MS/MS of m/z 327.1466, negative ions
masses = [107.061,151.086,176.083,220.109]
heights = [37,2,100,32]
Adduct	[M-H]-
Candidate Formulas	C17H20N4O3 (+1.0 ppm), C13H25FO8 (+1.6 ppm), C14H27ClF2N2S (-3.9 ppm), C13H16N10O (+9.2 ppm); 45 CHNOPSFCl formulas within 10 ppm
Formula	C17H20N4O3
Precursor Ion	C17H19N4O3-
Fragments	220.109 C11H14N3O2-; 176.083 C9H10N3O-; 107.061 C6H7N2-
Smiles	c12cccnc1CN(C(=O)c1n[nH]c3c1CC(C)OC3C)CCO2
Instrument	Bruker timsTOF Pro 2
Collision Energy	40 eV
Ccs	260.1
